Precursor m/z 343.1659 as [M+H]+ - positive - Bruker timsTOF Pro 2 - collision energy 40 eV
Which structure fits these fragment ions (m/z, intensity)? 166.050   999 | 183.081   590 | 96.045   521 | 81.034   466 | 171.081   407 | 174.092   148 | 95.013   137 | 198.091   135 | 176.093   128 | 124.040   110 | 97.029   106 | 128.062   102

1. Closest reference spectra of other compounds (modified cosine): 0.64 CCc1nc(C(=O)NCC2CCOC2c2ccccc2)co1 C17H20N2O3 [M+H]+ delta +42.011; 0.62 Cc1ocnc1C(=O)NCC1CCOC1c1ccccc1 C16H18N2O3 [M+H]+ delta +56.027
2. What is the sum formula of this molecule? C19H22N2O4
3. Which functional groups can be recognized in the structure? amide; benzene ring; morpholine; furan
4. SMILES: CC(=O)NCc1ccc(C(=O)N2CC(c3ccccc3)OCC2C)o1
